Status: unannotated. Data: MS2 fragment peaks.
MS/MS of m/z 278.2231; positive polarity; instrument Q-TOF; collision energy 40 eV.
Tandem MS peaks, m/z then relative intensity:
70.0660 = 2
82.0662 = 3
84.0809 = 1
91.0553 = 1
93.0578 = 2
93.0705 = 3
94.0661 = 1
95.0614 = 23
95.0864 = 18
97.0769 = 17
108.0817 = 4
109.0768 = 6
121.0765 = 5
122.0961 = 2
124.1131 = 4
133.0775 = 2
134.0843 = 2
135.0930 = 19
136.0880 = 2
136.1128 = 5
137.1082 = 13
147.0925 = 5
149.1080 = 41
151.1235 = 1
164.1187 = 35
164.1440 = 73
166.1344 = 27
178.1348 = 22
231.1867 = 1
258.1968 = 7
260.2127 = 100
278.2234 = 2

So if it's [M+H]+, the molecule itself is 278.2231 - 1.0073 = 277.2158 Da.
5 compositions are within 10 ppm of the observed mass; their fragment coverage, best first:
C16H27N3O +1.5 ppm, 99%
C9H24FN9 +7.0 ppm, 32%
C13H28FN3O2 -2.6 ppm, 28%
C14H32NO2P -4.5 ppm, 6%
Only C16H27N3O explains m/z 260.2127, assigning it to C16H26N3+; C9H24FN9 does not.
Given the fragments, C16H27N3O is the most plausible formula (+1.5 ppm; RDBE 5).
Fragments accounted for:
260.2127 C16H26N3+, loss of water (H2O)
178.1348 C10H16N3+, loss of C6H12O
166.1344 C9H16N3+, loss of C7H12O
164.1440 C11H18N+, loss of C5H10N2O
164.1187 C9H14N3+, loss of C7H14O
149.1080 C9H13N2+, loss of C7H15NO
135.0930 C8H11N2+, loss of C8H17NO
95.0864 C7H11+, loss of C9H17N3O
95.0614 C5H7N2+, loss of C11H21NO
Proposed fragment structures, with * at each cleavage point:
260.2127 *C1(CN2CCCC(c3cc(C)[nH]n3)C2)CCCCC1
178.1348 *CN1CCCC(c2cc(C)[nH]n2)C1
166.1344 *N1CCCC(c2cc(C)[nH]n2)C1
164.1187 *N1CCCC(c2cc(C)[nH]n2)C1
Conclusion: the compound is Cc1cc(C2CCCN(CC3(O)CCCCC3)C2)n[nH]1, formula C16H27N3O.
